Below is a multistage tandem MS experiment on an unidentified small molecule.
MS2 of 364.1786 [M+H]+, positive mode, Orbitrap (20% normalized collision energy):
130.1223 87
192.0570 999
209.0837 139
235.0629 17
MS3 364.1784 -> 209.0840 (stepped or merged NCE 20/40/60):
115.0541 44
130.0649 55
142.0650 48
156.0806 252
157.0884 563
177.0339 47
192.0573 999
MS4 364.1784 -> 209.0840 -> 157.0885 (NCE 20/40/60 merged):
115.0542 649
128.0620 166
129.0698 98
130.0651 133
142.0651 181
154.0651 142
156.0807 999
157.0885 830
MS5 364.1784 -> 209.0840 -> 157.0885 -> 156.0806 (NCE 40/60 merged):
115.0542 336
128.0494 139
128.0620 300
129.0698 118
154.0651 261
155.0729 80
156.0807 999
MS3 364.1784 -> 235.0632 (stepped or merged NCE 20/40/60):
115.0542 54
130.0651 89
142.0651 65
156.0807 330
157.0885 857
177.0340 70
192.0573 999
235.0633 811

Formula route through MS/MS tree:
C19H27ClN3O2+ -(C8H13NO2)-> C11H14ClN2+ -(ClH3N)-> C11H11N+ -(H)-> C11H10N+
C19H27ClN3O2+ -(C7H15NO)-> C12H12ClN2O+
Which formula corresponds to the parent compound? C19H26ClN3O2
Write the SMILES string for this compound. Cn1cc(CCNC(=O)NC2CCC(CO)CC2)c2ccc(Cl)cc21
